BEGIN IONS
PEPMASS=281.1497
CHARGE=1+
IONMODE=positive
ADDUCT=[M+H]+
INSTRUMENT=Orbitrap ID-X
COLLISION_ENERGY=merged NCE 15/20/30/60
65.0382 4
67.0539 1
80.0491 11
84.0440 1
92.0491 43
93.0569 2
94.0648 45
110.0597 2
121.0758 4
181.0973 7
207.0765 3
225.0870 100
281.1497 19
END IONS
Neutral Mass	280.1423
Candidate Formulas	C14H20N2O4 (+0.4 ppm), C14H26ClFS (-1.3 ppm), C11H21FN2O5 (-3.7 ppm), C8H21N6O3P (+4.1 ppm), C15H16N6 (-4.4 ppm); 8 CHNOPSFCl formulas within 5 ppm
Formula	C14H20N2O4
Rdbe	6
Smiles	CC(C)(C)OC(=O)N(CCC(=O)O)Cc1cccnc1
